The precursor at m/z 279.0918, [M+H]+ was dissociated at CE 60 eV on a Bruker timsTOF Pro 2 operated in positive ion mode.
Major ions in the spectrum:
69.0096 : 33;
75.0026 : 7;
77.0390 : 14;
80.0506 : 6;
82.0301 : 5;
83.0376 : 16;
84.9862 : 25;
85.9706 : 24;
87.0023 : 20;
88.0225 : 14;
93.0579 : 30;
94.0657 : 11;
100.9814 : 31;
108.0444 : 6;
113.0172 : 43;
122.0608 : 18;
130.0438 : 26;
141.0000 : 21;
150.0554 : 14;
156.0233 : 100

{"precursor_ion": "C12H15N4O2S+", "formula": "C12H14N4O2S", "rdbe": "8", "groups": "amide", "smiles": "CCc1nnc(NC(=O)c2coc(CC3CC3)n2)s1"}
